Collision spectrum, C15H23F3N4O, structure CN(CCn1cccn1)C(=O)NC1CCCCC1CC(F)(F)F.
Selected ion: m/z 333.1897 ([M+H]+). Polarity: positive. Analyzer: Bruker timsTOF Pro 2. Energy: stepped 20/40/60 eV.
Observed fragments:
above 30% of base peak: [265.1531 [C12H20F3N2O+]	126.1034 [C6H12N3+]	101.0717 [C4H9N2O+]]
5-30%: [333.1904 [C15H24F3N4O+]]
below 5%: [152.0826 [C7H10N3O+]	95.0610]
CCS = 173.3
